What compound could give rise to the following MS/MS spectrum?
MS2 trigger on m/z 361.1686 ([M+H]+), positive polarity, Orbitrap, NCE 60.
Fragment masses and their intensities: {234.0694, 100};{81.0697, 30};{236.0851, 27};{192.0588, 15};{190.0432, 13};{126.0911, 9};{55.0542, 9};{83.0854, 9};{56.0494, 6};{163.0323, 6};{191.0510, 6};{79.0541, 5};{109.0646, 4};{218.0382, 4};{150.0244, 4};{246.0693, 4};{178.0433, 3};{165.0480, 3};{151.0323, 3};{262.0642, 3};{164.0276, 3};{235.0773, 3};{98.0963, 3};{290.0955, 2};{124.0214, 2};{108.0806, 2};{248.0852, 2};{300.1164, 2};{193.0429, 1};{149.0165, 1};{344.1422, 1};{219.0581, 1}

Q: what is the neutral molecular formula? C18H24N4O2S
Candidate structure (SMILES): C1CC(N)CC(C(=O)Nc2ccc3nc(N4CCOCC4)sc3c2)C1
